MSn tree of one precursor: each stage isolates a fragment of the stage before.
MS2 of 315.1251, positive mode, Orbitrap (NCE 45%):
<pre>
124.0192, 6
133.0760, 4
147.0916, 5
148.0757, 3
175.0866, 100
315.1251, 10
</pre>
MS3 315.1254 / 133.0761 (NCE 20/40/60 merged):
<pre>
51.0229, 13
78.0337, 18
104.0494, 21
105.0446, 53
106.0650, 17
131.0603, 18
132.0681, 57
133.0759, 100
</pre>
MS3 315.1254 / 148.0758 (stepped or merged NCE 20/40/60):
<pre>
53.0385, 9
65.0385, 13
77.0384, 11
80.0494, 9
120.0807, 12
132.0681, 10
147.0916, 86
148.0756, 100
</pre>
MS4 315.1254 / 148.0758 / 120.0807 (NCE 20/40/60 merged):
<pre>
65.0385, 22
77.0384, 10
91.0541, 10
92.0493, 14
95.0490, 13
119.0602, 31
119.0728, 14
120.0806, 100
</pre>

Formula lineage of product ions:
C16H16FN4O2+, minus C8H7FN2O2 gives C8H9N2+
Which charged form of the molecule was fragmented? [M+H]+. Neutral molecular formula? C16H15FN4O2. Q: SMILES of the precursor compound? n1cc(F)cc(C(=O)NCc2cncc(N3CCCC3=O)c2)c1.
